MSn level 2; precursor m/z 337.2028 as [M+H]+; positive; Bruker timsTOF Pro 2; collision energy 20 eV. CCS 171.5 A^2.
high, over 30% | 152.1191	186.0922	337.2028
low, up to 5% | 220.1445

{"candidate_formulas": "C17H33FOS2 (-0.5 ppm), C20H24N4O (+1.5 ppm), C20H32S2 (+2.9 ppm), C12H28N6O3S (+3.5 ppm), C19H28O5 (+5.5 ppm); 26 CHNOPSFCl formulas within 10 ppm", "formula": "C20H24N4O", "fragments": "220.1445 C12H18N3O+, 186.0922 C12H12NO+, 152.1191 C8H14N3+", "groups": "amide, benzene ring, indole, piperidine, pyrazole", "smiles": "O=C(CCCc1c[nH]c2ccccc12)N1CCCC(c2ccn[nH]2)C1"}
